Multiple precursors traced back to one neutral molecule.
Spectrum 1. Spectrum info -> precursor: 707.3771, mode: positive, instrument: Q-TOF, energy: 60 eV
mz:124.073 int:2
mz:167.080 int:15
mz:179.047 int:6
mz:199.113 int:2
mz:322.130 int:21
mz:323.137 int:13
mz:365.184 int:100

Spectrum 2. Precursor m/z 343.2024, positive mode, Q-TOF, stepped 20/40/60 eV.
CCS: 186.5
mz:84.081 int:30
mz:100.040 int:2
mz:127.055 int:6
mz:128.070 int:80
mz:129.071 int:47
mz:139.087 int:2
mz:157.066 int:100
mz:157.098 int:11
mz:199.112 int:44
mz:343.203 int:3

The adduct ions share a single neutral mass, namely 342.1939 from 707.3771 as [2M+Na]+; 342.1951 from 343.2024 as [M+H]+.
formula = C20H26N2O3
fragments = from the [M+H]+ precursor, 199.112 C14H15O+; 157.066 C11H9O+; 129.071 C10H9+; 128.070 C6H10NO2+; 84.081 C5H10N+
smiles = CC(C)Oc1ccc2ccccc2c1CNC(=O)N1CCC(C)(O)C1
